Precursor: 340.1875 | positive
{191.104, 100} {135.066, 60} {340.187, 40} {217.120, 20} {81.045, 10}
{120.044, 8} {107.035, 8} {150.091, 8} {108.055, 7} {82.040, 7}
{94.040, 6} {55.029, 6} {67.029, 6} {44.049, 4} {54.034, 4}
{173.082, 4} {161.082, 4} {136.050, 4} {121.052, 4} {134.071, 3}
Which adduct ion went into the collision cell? [M+H]+. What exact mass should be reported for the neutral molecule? 339.1808. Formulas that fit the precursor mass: C16H31ClFNOS (+1.0 ppm), C17H21N7O (-1.6 ppm), C19H30ClNS (+4.3 ppm); 17 CHNOPSFCl formulas within 5 ppm. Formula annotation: C17H21N7O. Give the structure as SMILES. CCn1nnc2c(N3CCN(c4ccccc4OC)CC3)ncnc21. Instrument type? Orbitrap ID-X, MSn scans merged into one pseudo-MS2. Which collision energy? NCE 20/30/40/60 merged.
